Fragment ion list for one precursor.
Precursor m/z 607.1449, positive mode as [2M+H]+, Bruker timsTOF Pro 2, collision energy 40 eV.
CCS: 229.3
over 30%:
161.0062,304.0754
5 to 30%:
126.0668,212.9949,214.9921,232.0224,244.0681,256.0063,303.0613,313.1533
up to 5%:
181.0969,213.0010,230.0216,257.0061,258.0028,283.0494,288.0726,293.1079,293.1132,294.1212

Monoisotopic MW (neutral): 303.0678
Which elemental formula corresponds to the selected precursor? C28H27N6O6S2+
Molecular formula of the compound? C14H13N3O3S
What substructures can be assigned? amide, imide, urea, benzene ring, thiophene
Elucidated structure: O=C(NCCN1C(=O)CNC1=O)c1csc2ccccc12
